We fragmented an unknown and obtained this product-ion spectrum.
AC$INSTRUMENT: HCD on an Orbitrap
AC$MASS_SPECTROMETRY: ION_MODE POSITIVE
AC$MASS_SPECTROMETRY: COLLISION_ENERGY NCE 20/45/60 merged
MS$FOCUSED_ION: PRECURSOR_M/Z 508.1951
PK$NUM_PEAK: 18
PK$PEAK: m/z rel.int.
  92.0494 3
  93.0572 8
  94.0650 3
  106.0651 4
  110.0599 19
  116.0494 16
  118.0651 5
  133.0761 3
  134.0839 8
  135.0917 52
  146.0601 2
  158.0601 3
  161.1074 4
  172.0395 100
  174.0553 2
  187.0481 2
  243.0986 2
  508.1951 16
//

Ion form [M+H]+; neutral M computed as 508.1951 - 1.0073 = 507.1878.
We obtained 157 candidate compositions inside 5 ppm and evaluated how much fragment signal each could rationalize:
C21H26FN7O7 +0.1 ppm, 100%
C25H29N7OS2 +0.6 ppm, 100%
C27H24F3N5O2 -0.8 ppm, 100%
C22H30N5O7P -0.9 ppm, 100%
C23H30ClN5O6 -1.3 ppm, 100%
C27H24F3N5O2 or C21H26FN7O7? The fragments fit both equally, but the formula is C27H24F3N5O2 (-0.8 ppm, RDBE 17).
How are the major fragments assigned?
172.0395 C10H6NO2+, loss of C17H19F3N4
161.1074 C10H13N2+, loss of C17H12F3N3O2
135.0917 C8H11N2+, loss of C19H14F3N3O2
133.0761 C8H9N2+, loss of C19H16F3N3O2
118.0651 C8H8N+, loss of C19H17F3N4O2
116.0494 C8H6N+, loss of C19H19F3N4O2
106.0651 C7H8N+, loss of C20H17F3N4O2
Interpreted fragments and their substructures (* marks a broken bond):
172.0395 *C(=O)c1ccc(-c2ccncc2)o1
161.1074 *CCN(CC*)Cc1ccccn1
Identified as SPHINX31 (C27H24F3N5O2); SMILES: C1CN(c2ccc(C(F)(F)F)cc2NC(=O)c2ccc(-c3ccncc3)o2)CCN1Cc1ccccn1
What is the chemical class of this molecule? Benzenoids > Benzene and substituted derivatives > Anilides
